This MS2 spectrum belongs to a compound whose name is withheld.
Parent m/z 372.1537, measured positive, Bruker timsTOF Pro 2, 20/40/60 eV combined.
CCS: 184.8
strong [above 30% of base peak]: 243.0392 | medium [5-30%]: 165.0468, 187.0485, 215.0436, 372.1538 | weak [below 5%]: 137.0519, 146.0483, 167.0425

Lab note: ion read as [M+H]+, so M = 372.1537 - 1.0073 = 371.1464 Da.
formula_candidates=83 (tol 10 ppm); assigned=C17H20F3N3O3; error=+2.0 ppm; rdbe=8
Major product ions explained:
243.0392 C10H6F3N2O2+, loss of C7H15NO
215.0436 C9H6F3N2O+, loss of C8H15NO2
187.0485 C8H6F3N2+, loss of C9H15NO3
Assigned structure CCN(CC1CCOC1)C(=O)c1ccc2c(c1)[nH]c(=O)n2CC(F)(F)F; molecular formula C17H20F3N3O3.
